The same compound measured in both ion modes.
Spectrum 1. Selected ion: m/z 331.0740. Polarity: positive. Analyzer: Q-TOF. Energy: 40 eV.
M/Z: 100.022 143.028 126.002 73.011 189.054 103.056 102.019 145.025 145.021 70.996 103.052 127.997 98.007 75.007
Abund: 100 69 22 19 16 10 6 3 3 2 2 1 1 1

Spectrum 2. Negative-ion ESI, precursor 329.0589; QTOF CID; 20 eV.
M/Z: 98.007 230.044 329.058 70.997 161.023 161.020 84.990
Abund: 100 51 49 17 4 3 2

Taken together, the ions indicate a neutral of 348.0773 from 331.0740 as [M+H-H2O]+; 348.0767 from 329.0589 as [M-H-H2O]-.
1. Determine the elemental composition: C16H16N2O5S
2. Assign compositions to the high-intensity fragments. from the [M+H-H2O]+ precursor, 143.028 C5H7N2OS+; 126.002 C5H4NOS+; 103.056 C8H7+; 102.019 C3H4NO3+; 100.022 C4H6NS+
3. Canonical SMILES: COCc1nc(C(=O)NC(C(=O)O)c2ccc3c(c2)CCO3)cs1
4. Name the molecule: 2-(2,3-dihydro-1-benzofuran-5-yl)-2-{[2-(methoxymethyl)-1,3-thiazol-4-yl]formamido}acetic acid
